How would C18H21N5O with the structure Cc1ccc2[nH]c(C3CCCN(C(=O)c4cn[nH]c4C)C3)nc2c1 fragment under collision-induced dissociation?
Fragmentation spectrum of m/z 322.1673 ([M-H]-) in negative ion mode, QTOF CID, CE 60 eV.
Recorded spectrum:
145.077 100
157.078 45
144.069 30
214.136 29
212.120 6
171.092 5
